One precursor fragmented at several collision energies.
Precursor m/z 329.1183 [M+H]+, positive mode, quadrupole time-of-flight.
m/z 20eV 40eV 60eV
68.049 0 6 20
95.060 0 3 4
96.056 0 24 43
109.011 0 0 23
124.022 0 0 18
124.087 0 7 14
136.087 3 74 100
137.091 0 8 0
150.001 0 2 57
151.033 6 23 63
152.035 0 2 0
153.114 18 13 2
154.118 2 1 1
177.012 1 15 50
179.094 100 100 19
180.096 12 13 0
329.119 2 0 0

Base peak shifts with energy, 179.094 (C8H11N4O+) first, then 136.087 (C7H10N3+) at the top of the ramp.
FRAGMENTS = 179.094 C8H11N4O+; 177.012 C8H5N2OS+; 153.114 C7H13N4+; 151.033 C7H7N2S+; 136.087 C7H10N3+; 124.087 C6H10N3+; 96.056 C4H6N3+
FORMULA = C15H16N6OS
SMILES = Cc1nnc(CNC(=O)Nc2nc3ccccc3s2)n1C1CC1
